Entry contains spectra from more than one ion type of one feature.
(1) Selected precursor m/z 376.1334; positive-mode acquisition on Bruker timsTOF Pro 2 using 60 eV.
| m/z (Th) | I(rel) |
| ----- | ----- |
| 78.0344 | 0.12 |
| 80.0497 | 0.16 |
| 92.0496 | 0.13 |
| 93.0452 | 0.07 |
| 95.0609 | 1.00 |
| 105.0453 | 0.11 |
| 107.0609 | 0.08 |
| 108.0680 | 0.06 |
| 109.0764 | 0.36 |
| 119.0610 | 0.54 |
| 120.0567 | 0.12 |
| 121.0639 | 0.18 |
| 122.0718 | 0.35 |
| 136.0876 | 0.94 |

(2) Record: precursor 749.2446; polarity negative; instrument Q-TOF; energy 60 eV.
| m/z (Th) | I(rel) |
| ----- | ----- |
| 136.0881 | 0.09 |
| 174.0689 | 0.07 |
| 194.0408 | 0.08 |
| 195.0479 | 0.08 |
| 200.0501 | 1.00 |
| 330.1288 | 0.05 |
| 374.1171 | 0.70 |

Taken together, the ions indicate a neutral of 375.1261 from 376.1334 as [M+H]+; 375.1259 from 749.2446 as [2M-H]-.
Formula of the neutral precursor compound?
C18H21N3O4S
Peak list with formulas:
from the [M+H]+ precursor, 136.0876 C7H10N3+, 122.0718 C6H8N3+, 119.0610 C7H7N2+, 109.0764 C6H9N2+, 95.0609 C5H7N2+
Suggested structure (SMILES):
Cn1cc(NS(=O)(=O)c2cc(C(=O)O)cc3c2CCCC3)c(C2CC2)n1
